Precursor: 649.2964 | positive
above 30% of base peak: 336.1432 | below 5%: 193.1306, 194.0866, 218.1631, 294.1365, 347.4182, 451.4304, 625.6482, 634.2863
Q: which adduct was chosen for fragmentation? [2M+Na]+
Deduce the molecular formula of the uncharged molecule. C16H19N5O2
Label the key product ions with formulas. 336.1432 C16H19N5NaO2+
Does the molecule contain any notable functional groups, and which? amide; lactam; benzene ring; piperazine
Can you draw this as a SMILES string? Cc1ccc(-n2cnnc2)c(C(=O)N2CC(=O)N(C)C(C)C2)c1
Which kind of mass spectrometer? Bruker timsTOF Pro 2
Collision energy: 40 eV
CCS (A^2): 203.5
